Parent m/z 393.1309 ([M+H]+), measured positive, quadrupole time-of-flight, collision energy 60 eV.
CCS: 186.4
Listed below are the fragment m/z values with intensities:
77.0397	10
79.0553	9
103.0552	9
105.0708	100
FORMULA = C19H24N2O3S2
SMILES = Cc1ccccc1CN(C)C(=O)c1sccc1S(=O)(=O)N1CCCCC1
